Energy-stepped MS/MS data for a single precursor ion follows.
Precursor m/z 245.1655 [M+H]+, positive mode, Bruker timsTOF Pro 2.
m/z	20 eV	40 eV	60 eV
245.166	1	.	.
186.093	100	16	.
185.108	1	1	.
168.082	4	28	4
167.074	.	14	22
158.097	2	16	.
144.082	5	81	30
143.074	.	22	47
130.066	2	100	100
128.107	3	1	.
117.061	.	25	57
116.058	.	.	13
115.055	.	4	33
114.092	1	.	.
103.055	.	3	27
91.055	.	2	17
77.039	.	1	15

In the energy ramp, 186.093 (C12H12NO+) starts as the base peak and 130.066 (C9H8N+) ends as it.
fragments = 186.093 C12H12NO+; 168.082 C12H10N+; 167.074 C12H9N+; 158.097 C11H12N+; 144.082 C10H10N+; 143.074 C10H9N+; 130.066 C9H8N+; 115.055 C9H7+
formula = C15H20N2O
smiles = CC(C)NC(=O)CCCc1c[nH]c2ccccc12
